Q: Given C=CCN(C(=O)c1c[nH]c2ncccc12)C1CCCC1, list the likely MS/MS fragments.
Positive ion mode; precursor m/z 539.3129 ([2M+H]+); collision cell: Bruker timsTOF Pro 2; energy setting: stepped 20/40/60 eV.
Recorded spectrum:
MAJOR (over 30%): m/z 145.040 [C8H5N2O+]; 270.161 [C16H20N3O+]
MODERATE (5 to 30%): m/z 124.113 [C8H14N+]; 126.129 [C8H16N+]; 147.056 [C8H7N2O+]; 202.098 [C11H12N3O+]
MINOR (up to 5%): m/z 119.061 [C7H7N2+]; 159.091
CCS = 233.2
